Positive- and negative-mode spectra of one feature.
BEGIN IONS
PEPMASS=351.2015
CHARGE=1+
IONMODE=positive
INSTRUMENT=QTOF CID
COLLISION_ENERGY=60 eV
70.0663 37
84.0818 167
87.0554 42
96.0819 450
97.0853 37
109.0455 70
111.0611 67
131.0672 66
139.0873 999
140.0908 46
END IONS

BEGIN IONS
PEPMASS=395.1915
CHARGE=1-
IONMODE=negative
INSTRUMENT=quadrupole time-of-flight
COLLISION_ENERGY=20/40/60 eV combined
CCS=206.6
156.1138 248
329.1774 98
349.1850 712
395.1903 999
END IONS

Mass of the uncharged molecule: 350.1942 from 351.2015 as [M+H]+, 350.1933 from 395.1915 as [M+HCOO]-.
{"formula": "C15H25F3N4O2", "fragments": "from the [M+H]+ precursor, 131.0672 C7H9F2+, 96.0819 C6H10N+, 87.0554 C3H7N2O+, 84.0818 C5H10N+, 70.0663 C4H8N+", "smiles": "NC(=O)CN1CCC(NC(=O)NC2CCCC(C(F)(F)F)C2)CC1"}
